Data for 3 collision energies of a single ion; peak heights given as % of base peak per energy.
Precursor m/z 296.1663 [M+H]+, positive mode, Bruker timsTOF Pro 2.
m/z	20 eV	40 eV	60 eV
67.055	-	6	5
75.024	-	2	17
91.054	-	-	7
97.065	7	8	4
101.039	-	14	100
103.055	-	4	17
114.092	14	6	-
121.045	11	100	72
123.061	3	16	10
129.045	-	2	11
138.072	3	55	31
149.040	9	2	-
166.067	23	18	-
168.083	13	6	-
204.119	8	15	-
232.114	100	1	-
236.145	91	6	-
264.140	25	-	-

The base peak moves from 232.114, C14H15FNO+, at the lowest energy to 101.039, C8H5+, at the highest.
fragments	264.140 C15H19FNO2+, 236.145 C14H19FNO+, 232.114 C14H15FNO+, 204.119 C13H15FN+, 168.083 C9H11FNO+, 166.067 C9H9FNO+, 138.072 C8H9FN+, 123.061 C8H8F+
formula	C16H22FNO3
smiles	COC1CCCC1NC(=O)C(C)(OC)c1ccccc1F
